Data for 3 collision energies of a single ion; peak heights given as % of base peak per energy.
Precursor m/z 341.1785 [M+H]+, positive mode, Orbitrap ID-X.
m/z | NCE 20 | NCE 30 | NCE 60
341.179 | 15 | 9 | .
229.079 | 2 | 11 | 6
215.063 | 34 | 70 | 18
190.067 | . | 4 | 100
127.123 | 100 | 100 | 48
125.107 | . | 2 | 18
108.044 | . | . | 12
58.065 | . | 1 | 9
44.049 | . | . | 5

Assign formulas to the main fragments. 229.079 C10H11F2N2O2+, 215.063 C9H9F2N2O2+, 127.123 C7H15N2+, 125.107 C7H13N2+, 108.044 C6H6NO+
Composition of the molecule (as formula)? C16H22F2N4O2
Putative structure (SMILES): CN1CC2CN(C(=O)NCc3cc(OCC(F)F)ccn3)CC2C1
